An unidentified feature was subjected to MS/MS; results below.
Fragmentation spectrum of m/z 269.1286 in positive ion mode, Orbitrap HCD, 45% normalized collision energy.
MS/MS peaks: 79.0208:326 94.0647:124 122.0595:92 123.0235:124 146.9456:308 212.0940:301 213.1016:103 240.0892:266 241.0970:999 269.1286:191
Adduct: [M+H-H2O]+
Neutral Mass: 286.1317
Fragments: 241.0970 C14H13N2O2+; 240.0892 C14H12N2O2+; 212.0940 C13H12N2O+
Neutral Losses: C2H4 (ethylene) to 241.0970
Formula: C16H18N2O3
Rdbe: 9
Smiles: CCOc1ccc(C(=O)Nc2c(C)ccn(C)c2=O)cc1
